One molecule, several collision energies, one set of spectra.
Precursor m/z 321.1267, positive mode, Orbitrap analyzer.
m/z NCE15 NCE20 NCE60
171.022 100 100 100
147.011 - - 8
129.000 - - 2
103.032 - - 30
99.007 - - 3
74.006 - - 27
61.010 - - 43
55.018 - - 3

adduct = [M+H]+
formula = C16H20N2O3S
smiles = CCCOc1ccc(Cc2c(O)nc(SC)[nH]c2=O)cc1C
name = 5-(3-methyl-4-propoxybenzyl)-2-(methylsulfanyl)-4,6-pyrimidinediol
